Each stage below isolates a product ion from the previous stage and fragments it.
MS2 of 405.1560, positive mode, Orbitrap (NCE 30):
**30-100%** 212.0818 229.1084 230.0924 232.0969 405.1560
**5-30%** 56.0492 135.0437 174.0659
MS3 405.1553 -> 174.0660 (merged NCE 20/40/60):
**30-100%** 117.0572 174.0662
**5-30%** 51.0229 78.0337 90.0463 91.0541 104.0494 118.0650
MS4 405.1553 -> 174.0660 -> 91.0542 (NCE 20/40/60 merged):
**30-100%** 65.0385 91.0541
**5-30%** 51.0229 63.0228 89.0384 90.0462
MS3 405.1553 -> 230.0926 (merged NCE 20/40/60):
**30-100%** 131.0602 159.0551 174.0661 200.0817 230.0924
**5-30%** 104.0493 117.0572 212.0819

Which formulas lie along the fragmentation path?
C22H21N4O4+ -(C13H13NO3)-> C9H8N3O+ -(C2HN3O)-> C7H7+
- What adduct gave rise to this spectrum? [M+H]+
- What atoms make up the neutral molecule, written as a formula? C22H20N4O4
- Can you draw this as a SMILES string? O=C(CC1COc2ccccc2O1)N1CC(n2nc(-c3ccncc3)ccc2=O)C1
